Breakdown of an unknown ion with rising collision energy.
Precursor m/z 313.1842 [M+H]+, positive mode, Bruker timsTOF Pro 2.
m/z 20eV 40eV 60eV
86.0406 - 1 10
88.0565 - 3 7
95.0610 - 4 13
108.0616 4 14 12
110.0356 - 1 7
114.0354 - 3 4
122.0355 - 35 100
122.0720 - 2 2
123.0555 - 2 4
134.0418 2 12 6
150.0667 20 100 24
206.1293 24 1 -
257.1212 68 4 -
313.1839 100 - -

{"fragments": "257.1212 C11H15F2N4O+; 206.1293 C11H16N3O+; 150.0667 C7H8N3O+; 134.0418 C5H6F2NO+; 108.0616 C4H8F2N+", "formula": "C15H22F2N4O", "smiles": "CCC(C)n1ncc(NC(=O)N2CCC(F)(F)C2)c1C1CC1"}
